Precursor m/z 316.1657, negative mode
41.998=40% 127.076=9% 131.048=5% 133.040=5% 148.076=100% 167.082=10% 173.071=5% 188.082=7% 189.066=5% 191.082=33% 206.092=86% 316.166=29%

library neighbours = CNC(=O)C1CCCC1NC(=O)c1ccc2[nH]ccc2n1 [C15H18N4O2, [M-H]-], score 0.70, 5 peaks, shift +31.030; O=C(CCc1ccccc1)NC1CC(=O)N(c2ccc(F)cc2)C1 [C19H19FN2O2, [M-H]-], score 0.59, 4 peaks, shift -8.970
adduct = [M-H]-
formula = C17H23N3O3
fragments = 206.092 C10H12N3O2-, 191.082 C10H11N2O2-, 167.082 C8H11N2O2-, 148.076 C9H10NO-, 41.998 CNO-
diagnostic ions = 41.998 = cyanate
smiles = CCC(=O)Nc1ccc(C(=O)NNC(=O)C2CCCCC2)cc1
instrument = Orbitrap ID-X
collision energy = 45% (normalized)
